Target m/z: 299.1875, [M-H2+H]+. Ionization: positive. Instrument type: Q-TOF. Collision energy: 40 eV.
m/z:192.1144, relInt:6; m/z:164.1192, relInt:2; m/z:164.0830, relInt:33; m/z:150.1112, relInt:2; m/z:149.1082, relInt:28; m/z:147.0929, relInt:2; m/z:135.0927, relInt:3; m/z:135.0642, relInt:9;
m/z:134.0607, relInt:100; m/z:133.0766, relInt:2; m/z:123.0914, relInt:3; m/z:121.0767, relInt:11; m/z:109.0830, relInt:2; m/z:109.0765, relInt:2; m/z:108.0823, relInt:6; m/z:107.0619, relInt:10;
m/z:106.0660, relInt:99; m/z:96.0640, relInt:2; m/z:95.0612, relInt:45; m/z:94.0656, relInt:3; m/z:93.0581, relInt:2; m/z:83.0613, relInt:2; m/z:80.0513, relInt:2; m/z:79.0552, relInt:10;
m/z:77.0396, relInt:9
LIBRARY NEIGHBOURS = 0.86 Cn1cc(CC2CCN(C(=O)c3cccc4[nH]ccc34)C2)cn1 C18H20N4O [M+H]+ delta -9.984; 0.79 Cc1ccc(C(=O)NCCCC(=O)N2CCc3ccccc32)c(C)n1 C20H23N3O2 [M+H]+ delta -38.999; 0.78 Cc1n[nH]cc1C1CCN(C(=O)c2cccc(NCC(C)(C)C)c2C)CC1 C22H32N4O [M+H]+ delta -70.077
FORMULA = C17H24N4O
PRECURSOR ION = C17H23N4O+
FRAGMENTS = 164.0830 C8H10N3O+; 134.0607 C8H8NO+; 106.0660 C7H8N+; 95.0612 C5H7N2+; 79.0552 C6H7+
DIAGNOSTIC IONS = 77.0396 = phenyl
GROUPS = secondary amine; benzene ring
SMILES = CC(C)n1cc(CNC2CC(C)(C)Oc3ccccc32)nn1
NAME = 2,2-dimethyl-N-{[1-(propan-2-yl)-1H-1,2,3-triazol-4-yl]methyl}-3,4-dihydro-2H-1-benzopyran-4-amine
